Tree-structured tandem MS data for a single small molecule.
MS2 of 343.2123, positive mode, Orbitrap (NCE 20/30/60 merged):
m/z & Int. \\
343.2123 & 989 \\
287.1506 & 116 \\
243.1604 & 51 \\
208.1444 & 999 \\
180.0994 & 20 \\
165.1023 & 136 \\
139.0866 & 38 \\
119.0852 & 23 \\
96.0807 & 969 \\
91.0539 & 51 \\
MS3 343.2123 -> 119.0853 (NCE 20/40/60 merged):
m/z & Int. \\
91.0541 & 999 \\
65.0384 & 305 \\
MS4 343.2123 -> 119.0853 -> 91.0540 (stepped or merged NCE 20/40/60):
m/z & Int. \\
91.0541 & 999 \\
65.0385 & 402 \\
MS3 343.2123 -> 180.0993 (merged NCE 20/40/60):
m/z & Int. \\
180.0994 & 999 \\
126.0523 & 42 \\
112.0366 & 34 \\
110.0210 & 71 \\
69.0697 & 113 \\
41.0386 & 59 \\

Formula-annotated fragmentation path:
C19H27N4O2+ -(C11H15O)-> C8H12N4O+
Adduct: [M+H]+
Formula: C19H26N4O2
Smiles: c1(C2CCN(CC(=O)NCc3ccccc3)CC2)nnc(C(C)C)o1
